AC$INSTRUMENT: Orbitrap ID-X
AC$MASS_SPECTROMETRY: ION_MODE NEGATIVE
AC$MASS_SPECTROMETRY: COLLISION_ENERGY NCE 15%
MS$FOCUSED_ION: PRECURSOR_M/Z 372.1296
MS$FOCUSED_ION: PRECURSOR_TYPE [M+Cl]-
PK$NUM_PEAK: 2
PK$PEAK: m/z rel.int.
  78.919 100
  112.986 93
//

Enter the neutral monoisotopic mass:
337.1602
Formulas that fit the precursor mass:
C17H21F2N3O2 (0.0 ppm), C22H24ClN (+1.4 ppm), C12H21F6N3O (+3.9 ppm); 21 CHNOPSFCl formulas within 5 ppm
Empirical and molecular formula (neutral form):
C17H21F2N3O2
Proposed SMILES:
CC(NC(=O)NCc1nc(C(C)(C)C)co1)c1cccc(F)c1F
